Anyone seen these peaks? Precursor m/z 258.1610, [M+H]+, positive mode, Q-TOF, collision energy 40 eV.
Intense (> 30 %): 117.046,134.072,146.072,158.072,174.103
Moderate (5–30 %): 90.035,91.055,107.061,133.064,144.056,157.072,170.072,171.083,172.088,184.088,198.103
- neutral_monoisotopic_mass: 257.1528
- Report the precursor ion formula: C15H20N3O+
- Major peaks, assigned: 198.103 C12H12N3+; 184.088 C11H10N3+; 174.103 C10H12N3+; 172.088 C10H10N3+; 158.072 C9H8N3+; 146.072 C8H8N3+; 134.072 C7H8N3+; 117.046 C7H5N2+
- Peak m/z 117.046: C7H5N2+
- From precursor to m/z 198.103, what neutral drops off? C3H8O
- Determine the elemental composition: C15H19N3O
- rdbe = 8
- Does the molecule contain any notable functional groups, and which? aniline nitrogen; nitrile; pyridine; morpholine
- Structure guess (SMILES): Cc1ccc(C#N)nc1N1CC(C)OC(C2CC2)C1
